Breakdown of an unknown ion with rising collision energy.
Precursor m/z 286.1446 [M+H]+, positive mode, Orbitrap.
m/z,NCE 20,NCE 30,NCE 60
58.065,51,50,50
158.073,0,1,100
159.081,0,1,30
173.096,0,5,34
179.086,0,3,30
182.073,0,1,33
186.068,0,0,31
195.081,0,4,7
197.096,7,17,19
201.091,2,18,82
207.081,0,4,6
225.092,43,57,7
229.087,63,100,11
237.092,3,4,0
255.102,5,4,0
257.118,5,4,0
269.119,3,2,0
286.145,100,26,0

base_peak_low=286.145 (C17H20NO3+); base_peak_high=158.073 (C11H10O+)
FRAGMENTS: 229.087 C14H13O3+; 225.092 C15H13O2+; 201.091 C13H13O2+; 197.096 C14H13O+; 186.068 C12H10O2+; 182.073 C13H10O+; 179.086 C14H11+; 173.096 C12H13O+
FORMULA: C17H19NO3
SMILES: COc1ccc2c3c1OC1CC(=O)C=CC31CCN(C)C2
NAME: Galanthaminone
